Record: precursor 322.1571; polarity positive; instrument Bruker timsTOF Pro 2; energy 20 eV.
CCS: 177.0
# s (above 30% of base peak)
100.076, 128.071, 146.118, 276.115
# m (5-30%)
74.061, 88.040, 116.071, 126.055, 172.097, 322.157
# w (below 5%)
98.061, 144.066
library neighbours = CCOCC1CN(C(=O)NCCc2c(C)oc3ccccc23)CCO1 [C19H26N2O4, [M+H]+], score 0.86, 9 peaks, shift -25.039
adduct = [M+H]+
formula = C16H20FN3O3
fragments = 146.118 C7H16NO2+, 128.071 C6H10NO2+, 100.076 C5H10NO+
rdbe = 8
groups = nitrile, urea, benzene ring, morpholine, aryl fluoride
smiles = CCOCC1CN(C(=O)NCc2ccc(C#N)c(F)c2)CCO1
